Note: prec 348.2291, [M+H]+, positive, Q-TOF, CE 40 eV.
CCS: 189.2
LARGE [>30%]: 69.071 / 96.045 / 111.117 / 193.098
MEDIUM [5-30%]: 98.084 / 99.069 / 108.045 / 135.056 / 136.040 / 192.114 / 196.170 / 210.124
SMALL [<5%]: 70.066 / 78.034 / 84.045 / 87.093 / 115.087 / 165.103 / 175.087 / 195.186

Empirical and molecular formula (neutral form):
C19H29N3O3
Q: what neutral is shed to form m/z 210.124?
C9H14O
SMILES:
N(C(=O)COc1cccnc1)C(C)CNC(=O)C1CCC(C)(C)CC1
